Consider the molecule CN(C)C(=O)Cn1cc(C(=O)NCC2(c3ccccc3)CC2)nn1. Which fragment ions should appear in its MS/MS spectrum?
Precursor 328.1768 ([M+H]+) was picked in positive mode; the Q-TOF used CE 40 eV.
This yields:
Strong: 131.086 / 91.055 / 86.060 / 103.055. Medium: 129.071 / 116.063 / 153.067 / 125.071 / 77.040 / 82.029 / 148.113 / 144.080 / 115.055 / 128.063.
